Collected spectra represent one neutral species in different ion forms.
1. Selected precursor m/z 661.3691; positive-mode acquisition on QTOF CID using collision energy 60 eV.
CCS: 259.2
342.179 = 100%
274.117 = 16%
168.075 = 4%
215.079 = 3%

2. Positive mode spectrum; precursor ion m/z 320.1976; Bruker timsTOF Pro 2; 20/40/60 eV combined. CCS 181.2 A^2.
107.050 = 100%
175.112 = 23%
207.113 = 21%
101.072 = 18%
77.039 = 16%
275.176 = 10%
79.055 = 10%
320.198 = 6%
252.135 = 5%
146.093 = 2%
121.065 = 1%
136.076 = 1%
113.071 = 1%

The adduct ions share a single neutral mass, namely 319.1899 from 661.3691 as [2M+Na]+, 319.1903 from 320.1976 as [M+H]+.
Anyone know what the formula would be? C17H25N3O3. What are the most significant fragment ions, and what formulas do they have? from the [2M+Na]+ precursor, 342.179 C17H25N3NaO3+; 274.117 C12H17N3NaO3+; 215.079 C10H12N2NaO2+; 168.075 C5H11N3NaO2+. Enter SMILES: CN(CC(N)=O)CC(=O)NCc1ccccc1OC1CCCC1.
